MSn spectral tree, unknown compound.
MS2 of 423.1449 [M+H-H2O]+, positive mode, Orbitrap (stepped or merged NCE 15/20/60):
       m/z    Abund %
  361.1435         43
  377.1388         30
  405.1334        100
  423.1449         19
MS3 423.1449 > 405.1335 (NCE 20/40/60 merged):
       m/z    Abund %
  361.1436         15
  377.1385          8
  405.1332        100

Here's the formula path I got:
C24H23O7+ -(H2O)-> C24H21O6+
Which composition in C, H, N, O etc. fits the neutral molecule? C24H24O8
NP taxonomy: Polyketides > Aromatic polyketides
What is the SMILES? CC=C(C)c1cc(OC)c(C)c2c1Oc1c(CO)c(O)cc(C(C)=CC(=O)O)c1C(=O)O2
Name: Auranticin A
